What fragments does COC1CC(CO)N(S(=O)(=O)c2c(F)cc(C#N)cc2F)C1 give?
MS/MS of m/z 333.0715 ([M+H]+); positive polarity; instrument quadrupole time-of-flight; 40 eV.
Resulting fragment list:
68.0500  12 C4H6N+
73.0530  2 C3H7NO+
80.0499  10 C5H6N+
81.0574  3 C5H7N+
82.0656  5 C5H8N+
83.0722  4 C5H9N+
98.0607  6 C5H8NO+
99.0682  6 C5H9NO+
100.0761  3 C5H10NO+
113.0853  6 C6H11NO+
126.0163  9
138.0159  4 C7H2F2N+
154.0110  78
166.0217  14
185.9834  8 C7H2F2NOS+
201.9779  100 C7H2F2NO2S+
